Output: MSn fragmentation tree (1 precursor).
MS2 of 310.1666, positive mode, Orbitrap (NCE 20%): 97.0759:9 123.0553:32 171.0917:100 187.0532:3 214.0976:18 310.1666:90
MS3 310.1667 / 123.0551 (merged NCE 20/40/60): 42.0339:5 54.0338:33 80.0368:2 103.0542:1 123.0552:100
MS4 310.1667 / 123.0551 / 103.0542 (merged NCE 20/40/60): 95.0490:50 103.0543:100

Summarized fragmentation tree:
C17H20N5O+, minus C11H13N3 gives C6H7N2O+
Ionized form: [M+H]+. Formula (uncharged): C17H19N5O. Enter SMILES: Cc1cc(C(=O)NCCc2ccn(-c3ccccc3)n2)n(C)n1.
